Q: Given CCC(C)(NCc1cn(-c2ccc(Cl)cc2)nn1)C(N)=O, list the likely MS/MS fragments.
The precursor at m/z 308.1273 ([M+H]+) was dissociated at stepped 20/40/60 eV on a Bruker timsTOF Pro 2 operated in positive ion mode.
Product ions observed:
large (> 30 %): [101.039 128.050 129.057 164.027 263.106 [C13H16ClN4+]]
medium (5–30 %): [72.081 [C4H10N+] 75.023 [C6H3+] 77.039 [C6H5+] 102.047 108.081 111.000 [C6H4Cl+] 117.103 [C5H13N2O+]]
small (≤ 5 %): [93.058 [C6H7N+] 138.012]
CCS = 176.7
